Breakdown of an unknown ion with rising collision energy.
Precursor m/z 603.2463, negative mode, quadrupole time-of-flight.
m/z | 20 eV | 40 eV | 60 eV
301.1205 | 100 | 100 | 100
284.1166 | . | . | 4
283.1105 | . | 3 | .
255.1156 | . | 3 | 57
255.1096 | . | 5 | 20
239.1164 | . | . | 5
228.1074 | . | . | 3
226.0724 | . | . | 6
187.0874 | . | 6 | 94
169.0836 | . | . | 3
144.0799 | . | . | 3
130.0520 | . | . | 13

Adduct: [2M-H]-
Formula: C16H18N2O4
Smiles: CCc1cccc2[nH]c(C(=O)N3CCC(O)(C(=O)O)C3)cc12
